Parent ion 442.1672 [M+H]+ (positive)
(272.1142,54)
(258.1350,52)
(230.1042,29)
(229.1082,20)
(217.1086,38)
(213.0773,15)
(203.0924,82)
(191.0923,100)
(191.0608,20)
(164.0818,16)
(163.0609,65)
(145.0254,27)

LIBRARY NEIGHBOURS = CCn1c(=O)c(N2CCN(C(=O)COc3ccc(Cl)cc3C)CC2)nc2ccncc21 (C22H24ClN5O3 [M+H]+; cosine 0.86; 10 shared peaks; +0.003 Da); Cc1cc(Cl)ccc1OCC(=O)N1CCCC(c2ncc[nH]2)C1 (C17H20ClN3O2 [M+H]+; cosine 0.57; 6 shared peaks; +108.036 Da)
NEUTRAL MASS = 441.1601
FORMULA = C25H20FN5O2
FRAGMENTS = 163.0609 C7H7N4O+
GROUPS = amide, benzene ring, pyrazole, pyrimidine, aryl fluoride
SMILES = O=C(NCCn1ncc2c(=O)n(Cc3ccc(F)cc3)cnc21)c1cccc2ccccc12
INSTRUMENT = Orbitrap ID-X
COLLISION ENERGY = 60% (normalized)
